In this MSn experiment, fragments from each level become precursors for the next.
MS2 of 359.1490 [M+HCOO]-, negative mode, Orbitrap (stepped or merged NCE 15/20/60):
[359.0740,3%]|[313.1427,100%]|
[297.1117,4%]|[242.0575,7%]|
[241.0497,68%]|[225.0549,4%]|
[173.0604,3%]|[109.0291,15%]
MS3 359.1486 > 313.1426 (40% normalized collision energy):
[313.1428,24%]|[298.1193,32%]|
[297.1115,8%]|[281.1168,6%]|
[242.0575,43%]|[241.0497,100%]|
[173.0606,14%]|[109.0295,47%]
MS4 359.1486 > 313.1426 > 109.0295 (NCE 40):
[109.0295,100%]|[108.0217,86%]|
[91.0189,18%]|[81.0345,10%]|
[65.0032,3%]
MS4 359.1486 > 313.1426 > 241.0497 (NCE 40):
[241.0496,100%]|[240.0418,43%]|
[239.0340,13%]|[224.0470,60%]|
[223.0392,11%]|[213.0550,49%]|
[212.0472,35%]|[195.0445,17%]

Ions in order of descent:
C20H23O6- -(CH2O2)-> C19H21O4- -(C13H16O2)-> C6H5O2-
C20H23O6- -(CH2O2)-> C19H21O4- -(C5H12)-> C14H9O4-
Q: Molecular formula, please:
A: C19H22O4
Q: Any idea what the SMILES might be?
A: COc1cc2c(cc1O)C(c1ccc(O)c(O)c1)C(C)C(C)C2
Q: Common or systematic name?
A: (+)-(7'S,8S,8'S)-3',4,4'-trihydroxy-5-methoxy-2,7'-cyclolignan
